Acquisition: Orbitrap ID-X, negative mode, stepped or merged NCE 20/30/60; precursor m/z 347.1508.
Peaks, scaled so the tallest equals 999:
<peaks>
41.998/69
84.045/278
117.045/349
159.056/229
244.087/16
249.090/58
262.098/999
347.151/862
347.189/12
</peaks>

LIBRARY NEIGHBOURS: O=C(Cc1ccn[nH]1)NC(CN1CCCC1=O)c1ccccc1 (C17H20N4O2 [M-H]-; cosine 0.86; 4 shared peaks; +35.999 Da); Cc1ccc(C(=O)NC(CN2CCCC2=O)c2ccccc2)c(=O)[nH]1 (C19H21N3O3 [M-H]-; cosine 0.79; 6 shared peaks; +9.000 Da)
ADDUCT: [M-H]-
FORMULA: C20H20N4O2
FRAGMENTS: 262.098 C16H12N3O-; 117.045 C7H5N2-; 84.045 C4H6NO-
SMILES: O=C(NC(CN1CCCC1=O)c1ccccc1)c1cccc2cn[nH]c12
NAME: N-[2-(2-oxopyrrolidin-1-yl)-1-phenylethyl]-1H-indazole-7-carboxamide
